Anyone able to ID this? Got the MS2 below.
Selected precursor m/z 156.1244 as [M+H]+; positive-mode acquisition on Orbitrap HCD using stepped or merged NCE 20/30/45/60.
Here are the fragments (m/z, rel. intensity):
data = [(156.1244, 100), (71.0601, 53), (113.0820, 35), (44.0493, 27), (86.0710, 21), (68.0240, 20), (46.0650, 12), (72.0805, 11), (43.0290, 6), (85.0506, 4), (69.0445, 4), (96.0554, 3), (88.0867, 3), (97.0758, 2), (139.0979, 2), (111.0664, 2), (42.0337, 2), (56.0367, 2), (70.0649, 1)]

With [M+H]+ as the ion type, we get M = 156.1244 - 1.0073 = 155.1171.
Within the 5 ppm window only C6H13N5 is returned (error +0.2 ppm, RDBE 3).
What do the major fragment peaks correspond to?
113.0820 C4H9N4+, loss of C2H5N
86.0710 C3H8N3+, loss of C3H6N2
71.0601 C3H7N2+, loss of C3H7N3
68.0240 C2H2N3+, loss of C4H12N2
44.0493 C2H6N+, loss of C4H8N4
Bond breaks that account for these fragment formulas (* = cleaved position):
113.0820 *C1=NC(C)N=C(N)N1
Chemical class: Aminotriazines
The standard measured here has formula C6H13N5 and structure CC1N=C(N)NC(N(C)C)=N1.
Isomeric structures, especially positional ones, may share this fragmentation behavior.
